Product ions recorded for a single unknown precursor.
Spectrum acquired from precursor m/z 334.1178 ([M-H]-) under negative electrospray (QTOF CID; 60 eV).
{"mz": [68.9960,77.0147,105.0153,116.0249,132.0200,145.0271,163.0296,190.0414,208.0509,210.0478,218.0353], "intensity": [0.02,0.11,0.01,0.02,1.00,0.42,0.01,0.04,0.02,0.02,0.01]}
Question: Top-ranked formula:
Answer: C17H16F3N3O
Question: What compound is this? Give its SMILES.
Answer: c1c(C#N)cc(NC(=O)c2ccccc2C(F)(F)F)n1C(C)(C)C
